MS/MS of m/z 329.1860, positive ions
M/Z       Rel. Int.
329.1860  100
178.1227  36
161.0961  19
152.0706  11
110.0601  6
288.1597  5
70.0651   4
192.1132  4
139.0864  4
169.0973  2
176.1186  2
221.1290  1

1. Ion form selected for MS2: [M+H]+
2. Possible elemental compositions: C19H24N2O3 (+0.1 ppm), C14H25ClN6O (+2.7 ppm), C14H27F3N2OS (-2.7 ppm); 19 CHNOPSFCl formulas within 5 ppm
3. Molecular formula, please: C19H24N2O3
4. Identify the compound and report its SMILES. COc1ccc(C2CCN(C(=O)CCc3c(C)noc3C)C2)cc1
5. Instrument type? Orbitrap ID-X
6. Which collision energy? NCE 20
